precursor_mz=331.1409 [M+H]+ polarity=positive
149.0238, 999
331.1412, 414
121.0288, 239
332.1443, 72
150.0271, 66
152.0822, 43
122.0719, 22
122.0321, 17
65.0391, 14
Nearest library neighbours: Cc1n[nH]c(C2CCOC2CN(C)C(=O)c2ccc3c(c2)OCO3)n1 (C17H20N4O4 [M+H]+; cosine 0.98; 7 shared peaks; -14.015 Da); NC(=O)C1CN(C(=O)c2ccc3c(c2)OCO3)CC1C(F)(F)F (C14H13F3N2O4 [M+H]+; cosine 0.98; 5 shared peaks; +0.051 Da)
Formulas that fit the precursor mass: C9H24ClN6O3P (+0.1 ppm), C16H18N4O4 (+2.5 ppm), C14H23FN4S2 (-3.6 ppm), C9H23FN6O2S2 (+8.6 ppm), C13H19F5N2O2 (-9.2 ppm); 56 CHNOPSFCl formulas within 10 ppm
Provide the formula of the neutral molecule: C16H18N4O4
rdbe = 10
Identify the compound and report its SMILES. CN(CC1OCCC1c1ncn[nH]1)C(=O)c1ccc2c(c1)OCO2
Identify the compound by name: N-methyl-N-{[(2S,3S)-3-(1H-1,2,4-triazol-5-yl)oxolan-2-yl]methyl}-1,3-dioxaindane-5-carboxamide
Instrument: Bruker timsTOF Pro 2
CE: 20/40/60 eV combined
Collision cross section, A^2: 178.5
